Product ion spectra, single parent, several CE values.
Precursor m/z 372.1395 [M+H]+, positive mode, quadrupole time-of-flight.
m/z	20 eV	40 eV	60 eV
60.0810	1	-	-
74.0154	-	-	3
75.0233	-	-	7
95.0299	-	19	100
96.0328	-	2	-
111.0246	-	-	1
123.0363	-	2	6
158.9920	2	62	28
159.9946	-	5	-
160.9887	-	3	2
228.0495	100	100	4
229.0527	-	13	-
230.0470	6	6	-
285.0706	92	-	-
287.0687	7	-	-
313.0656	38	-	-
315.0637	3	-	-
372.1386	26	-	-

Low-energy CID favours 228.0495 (C10H11FNO2S+), whereas high-energy CID favours 95.0299 (C6H4F+).
Fragments: 313.0656 C13H14FN2O4S+; 285.0706 C12H14FN2O3S+; 228.0495 C10H11FNO2S+; 158.9920 C6H4FO2S+; 95.0299 C6H4F+
Formula: C16H22FN3O4S
Smiles: CCN(C)C(=O)CNC(=O)C1CCCN1S(=O)(=O)c1ccc(F)cc1
